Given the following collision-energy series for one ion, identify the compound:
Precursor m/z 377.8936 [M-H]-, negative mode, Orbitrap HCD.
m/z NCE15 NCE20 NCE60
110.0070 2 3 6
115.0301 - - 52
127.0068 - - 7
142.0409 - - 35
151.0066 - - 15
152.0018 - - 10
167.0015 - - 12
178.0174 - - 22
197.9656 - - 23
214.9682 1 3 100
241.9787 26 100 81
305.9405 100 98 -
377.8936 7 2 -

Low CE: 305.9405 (C8H5ClN3O4S2-) most intense. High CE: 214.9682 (C7H4ClN2O2S-) most intense.
{"fragments": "305.9405 C8H5ClN3O4S2-, 241.9787 C8H5ClN3O2S-, 214.9682 C7H4ClN2O2S-", "formula": "C8H8Cl3N3O4S2", "smiles": "NS(=O)(=O)c1cc2c(cc1Cl)NC(C(Cl)Cl)NS2(=O)=O"}
